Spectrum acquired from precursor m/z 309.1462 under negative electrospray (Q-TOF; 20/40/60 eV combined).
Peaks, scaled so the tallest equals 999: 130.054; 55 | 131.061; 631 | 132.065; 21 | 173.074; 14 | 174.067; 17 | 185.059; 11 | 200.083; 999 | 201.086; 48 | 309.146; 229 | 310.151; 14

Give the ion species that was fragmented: [M-H]-. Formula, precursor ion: C16H17N6O-. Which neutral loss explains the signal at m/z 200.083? C5H7N3. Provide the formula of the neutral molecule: C16H18N6O. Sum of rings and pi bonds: 11. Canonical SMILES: CCc1nnc2n1CCN(C(=O)c1cc(C)cc3c[nH]nc13)C2.
